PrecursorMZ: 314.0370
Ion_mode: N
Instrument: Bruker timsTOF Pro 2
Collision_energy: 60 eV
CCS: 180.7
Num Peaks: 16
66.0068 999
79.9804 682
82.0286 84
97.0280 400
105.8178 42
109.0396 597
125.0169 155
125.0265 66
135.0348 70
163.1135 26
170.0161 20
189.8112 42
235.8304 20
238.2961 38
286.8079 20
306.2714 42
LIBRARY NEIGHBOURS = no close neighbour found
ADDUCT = [M-H]-
NEUTRAL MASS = 315.0444
FORMULA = C12H14ClN3O3S
PRECURSOR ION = C12H13ClN3O3S-
FRAGMENTS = 125.0169 C7H6Cl-, 82.0286 C4H4NO-, 79.9804 H2NO2S-
SMILES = Cc1onc(N)c1S(=O)(=O)NCCc1cccc(Cl)c1
